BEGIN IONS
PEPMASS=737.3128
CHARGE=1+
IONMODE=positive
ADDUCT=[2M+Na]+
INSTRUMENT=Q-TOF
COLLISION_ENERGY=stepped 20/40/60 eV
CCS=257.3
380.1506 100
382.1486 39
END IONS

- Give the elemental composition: C20H24ClN3O
